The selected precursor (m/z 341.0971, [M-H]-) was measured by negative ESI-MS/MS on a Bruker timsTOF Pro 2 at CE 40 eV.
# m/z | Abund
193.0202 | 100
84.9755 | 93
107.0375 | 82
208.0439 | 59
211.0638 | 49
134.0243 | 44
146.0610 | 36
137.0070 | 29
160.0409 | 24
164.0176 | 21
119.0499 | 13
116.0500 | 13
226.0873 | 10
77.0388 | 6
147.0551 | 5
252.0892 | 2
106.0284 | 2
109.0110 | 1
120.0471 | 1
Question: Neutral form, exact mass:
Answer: 342.1038
Question: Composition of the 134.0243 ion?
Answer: C7H4NO2-
Question: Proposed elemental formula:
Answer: C18H18N2O3S
Question: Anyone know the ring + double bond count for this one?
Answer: 11
Question: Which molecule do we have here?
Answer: (4R)-3-benzoyl-N-(4-methoxyphenyl)-1,3-thiazolidine-4-carboxamide
Question: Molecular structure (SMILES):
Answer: c1cc(NC(=O)C2CSCN2C(=O)c2ccccc2)ccc1OC
